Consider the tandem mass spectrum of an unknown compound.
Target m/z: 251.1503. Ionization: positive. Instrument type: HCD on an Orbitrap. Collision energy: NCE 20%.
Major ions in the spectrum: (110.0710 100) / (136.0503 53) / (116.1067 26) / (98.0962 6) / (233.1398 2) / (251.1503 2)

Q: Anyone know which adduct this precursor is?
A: [M+H]+
Q: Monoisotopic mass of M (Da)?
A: 250.1430
Q: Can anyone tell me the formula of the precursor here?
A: C12H19N4O2+
Q: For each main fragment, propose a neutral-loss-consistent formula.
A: 136.0503 C6H6N3O+, 116.1067 C6H14NO+, 110.0710 C5H8N3+
Q: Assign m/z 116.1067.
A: C6H14NO+
Q: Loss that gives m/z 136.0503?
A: C6H13NO
Q: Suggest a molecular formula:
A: C12H18N4O2
Q: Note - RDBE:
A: 6
Q: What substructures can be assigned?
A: alcohol; urea
Q: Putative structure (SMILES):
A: O=C(NCCC1(O)CCC1)NCc1cccnn1
